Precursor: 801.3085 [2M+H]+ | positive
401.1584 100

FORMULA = C21H19F3N4O
INSTRUMENT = Bruker timsTOF Pro 2
COLLISION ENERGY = 60 eV
CCS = 289.4
